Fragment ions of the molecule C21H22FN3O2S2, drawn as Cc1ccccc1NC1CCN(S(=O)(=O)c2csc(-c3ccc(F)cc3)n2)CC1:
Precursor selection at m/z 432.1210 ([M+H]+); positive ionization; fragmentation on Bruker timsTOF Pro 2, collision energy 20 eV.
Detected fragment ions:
peak	mass/charge	INTENSITY
1	108.0808	0.08
2	178.0126	0.02
3	189.1393	0.05
4	241.9747	0.10
5	261.0860	0.06
6	271.0010	0.24
7	272.9965	0.02
8	325.0478	0.67
9	327.0448	0.08
10	432.1212	1.00
